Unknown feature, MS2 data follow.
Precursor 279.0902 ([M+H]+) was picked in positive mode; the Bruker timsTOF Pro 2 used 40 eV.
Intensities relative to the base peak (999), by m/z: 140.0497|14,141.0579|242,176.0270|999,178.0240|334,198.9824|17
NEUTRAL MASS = 278.0822
PRECURSOR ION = C14H16ClN2O2+
FRAGMENTS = 176.0270 C10H7ClN+, 141.0579 C10H7N+
FORMULA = C14H15ClN2O2
RDBE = 8
GROUPS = alcohol; tertiary amine; benzene ring; pyridine; pyrrolidine; aryl chloride
SMILES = OC1CN(Cc2cc(Cl)cc3cccnc23)CC1O
NAME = (3R,4S)-1-[(6-chloroquinolin-8-yl)methyl]pyrrolidine-3,4-diol
